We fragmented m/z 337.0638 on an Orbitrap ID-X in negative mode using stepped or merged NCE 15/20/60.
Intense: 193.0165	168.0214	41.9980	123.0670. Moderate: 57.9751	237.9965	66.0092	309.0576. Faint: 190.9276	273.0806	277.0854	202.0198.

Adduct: [M-H]-
Formula: C13H15ClN6OS
Name: 2-chloro-4-methyl-N-[(2-propyl-2H-tetrazol-5-yl)carbamothioyl]benzamide
Smiles: CCCn1nnc(NC(=S)NC(=O)c2ccc(C)cc2Cl)n1
